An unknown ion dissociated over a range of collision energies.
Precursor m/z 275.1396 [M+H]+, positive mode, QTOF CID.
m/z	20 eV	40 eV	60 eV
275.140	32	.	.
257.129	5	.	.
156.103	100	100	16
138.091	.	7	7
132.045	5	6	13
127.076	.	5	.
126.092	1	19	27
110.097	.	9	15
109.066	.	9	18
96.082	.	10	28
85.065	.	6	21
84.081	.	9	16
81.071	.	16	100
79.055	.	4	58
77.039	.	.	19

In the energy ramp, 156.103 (C8H14NO2+) starts as the base peak and 81.071 (C6H9+) ends as it.
For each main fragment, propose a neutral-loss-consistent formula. 156.103 C8H14NO2+, 132.045 C8H6NO+, 126.092 C7H12NO+, 110.097 C7H12N+, 109.066 C7H9O+, 96.082 C6H10N+, 85.065 C5H9O+, 84.081 C5H10N+. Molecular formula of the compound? C15H18N2O3. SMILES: c12ccccc1nc(CN1CCCC1CCC(=O)O)o2.
